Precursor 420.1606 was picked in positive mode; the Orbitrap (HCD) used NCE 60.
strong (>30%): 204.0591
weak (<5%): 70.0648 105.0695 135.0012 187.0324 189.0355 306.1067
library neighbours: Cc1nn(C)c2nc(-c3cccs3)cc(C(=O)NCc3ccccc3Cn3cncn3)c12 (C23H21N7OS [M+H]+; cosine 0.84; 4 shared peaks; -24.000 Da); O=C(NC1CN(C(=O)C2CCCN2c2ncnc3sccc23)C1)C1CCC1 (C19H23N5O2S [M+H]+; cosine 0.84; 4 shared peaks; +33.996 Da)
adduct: [M+H]+
formula: C21H21N7OS
diagnostic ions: 70.0648 = pyrrolinium (proline/pyrrolidine immonium)
rdbe: 15
smiles: O=C(NCc1cccc(Cn2cncn2)c1)C1CCCN1c1ncnc2sccc12
